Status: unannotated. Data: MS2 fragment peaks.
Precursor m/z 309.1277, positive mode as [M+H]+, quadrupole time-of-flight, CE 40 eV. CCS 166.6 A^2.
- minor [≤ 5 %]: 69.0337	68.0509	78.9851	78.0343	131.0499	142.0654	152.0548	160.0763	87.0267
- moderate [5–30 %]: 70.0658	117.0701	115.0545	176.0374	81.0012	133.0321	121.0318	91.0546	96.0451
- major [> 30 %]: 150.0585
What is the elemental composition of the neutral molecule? C15H20N2O3S
Canonical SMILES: CS(=O)(=O)C1CCN(C(=O)NCC2Cc3ccccc32)C1
